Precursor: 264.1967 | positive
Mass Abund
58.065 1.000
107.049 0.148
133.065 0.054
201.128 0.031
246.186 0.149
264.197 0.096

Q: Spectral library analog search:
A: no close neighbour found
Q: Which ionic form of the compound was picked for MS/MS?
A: [M+H]+
Q: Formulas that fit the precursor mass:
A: C9H25N7S (+0.8 ppm), C13H26FNO3 (-0.9 ppm), C16H25NO2 (+3.4 ppm)
Q: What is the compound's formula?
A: C16H25NO2
Q: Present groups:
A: phenol, alcohol, tertiary amine, benzene ring
Q: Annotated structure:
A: CN(C)CC(c1ccc(O)cc1)C1(O)CCCCC1
Q: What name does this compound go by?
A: Desvenlafaxine
Q: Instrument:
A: Orbitrap ID-X
Q: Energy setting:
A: NCE 20/30/60 merged
